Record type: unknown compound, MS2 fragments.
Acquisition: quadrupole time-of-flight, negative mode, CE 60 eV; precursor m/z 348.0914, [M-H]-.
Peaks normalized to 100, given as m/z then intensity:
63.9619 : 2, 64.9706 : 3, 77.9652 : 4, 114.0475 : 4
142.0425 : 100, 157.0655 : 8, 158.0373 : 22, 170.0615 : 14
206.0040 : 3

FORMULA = C17H19NO5S
SMILES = COc1ccc(S(=O)(=O)N2CCC(C(=O)O)CC2)c2ccccc12
NAME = 1-[(4-methoxynaphthalen-1-yl)sulfonyl]piperidine-4-carboxylic acid
